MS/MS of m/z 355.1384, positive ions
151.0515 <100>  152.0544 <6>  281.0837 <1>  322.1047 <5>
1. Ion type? [M+H]+
2. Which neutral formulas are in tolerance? C9H17F3N10S (+0.2 ppm), C10H23Cl2F3N6 (-0.6 ppm), C13H18F4N4O3 (-1.1 ppm), C16H17F3N4O2 (+2.2 ppm), C15H23N4O2PS (+9.0 ppm); 83 CHNOPSFCl formulas within 10 ppm
3. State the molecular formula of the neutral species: C16H17F3N4O2
4. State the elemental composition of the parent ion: C16H18F3N4O2+
5. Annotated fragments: 322.1047 C15H13F3N4O+; 151.0515 C7H7N2O2+
6. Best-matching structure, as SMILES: CN(C)c1ccc(C(F)(F)F)cc1NC(=O)c1cc2n(n1)CCCO2
7. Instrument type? Bruker timsTOF Pro 2
8. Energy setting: 40 eV
9. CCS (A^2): 181.8
